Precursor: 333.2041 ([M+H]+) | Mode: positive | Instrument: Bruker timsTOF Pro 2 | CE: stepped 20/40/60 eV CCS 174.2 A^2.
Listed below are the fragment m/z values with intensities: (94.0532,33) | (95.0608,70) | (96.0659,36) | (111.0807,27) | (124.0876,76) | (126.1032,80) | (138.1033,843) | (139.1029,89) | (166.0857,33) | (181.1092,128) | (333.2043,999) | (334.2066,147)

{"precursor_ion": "C16H25N6O2+", "fragments": "181.1092 C8H13N4O+, 138.1033 C7H12N3+, 126.1032 C6H12N3+, 124.0876 C6H10N3+, 95.0608 C5H7N2+", "formula": "C16H24N6O2", "smiles": "CN(C)c1ncc(CNC(=O)C2CCCOC2c2cn[nH]c2)n1C"}
